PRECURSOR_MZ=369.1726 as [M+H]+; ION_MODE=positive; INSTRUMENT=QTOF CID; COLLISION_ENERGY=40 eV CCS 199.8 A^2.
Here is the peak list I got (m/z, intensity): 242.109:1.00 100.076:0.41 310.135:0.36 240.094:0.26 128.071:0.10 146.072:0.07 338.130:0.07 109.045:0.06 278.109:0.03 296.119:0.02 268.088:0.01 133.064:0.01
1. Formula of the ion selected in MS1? C20H22FN4O2+
2. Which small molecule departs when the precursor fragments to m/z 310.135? C2H5NO
3. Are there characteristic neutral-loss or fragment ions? 109.045 = fluorobenzyl
4. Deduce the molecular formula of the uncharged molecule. C20H21FN4O2
5. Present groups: amide; benzene ring; imidazole; aryl fluoride
6. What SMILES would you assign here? CNC(=O)CCCC(=O)Nc1ccc2[nH]c(Cc3ccc(F)cc3)nc2c1
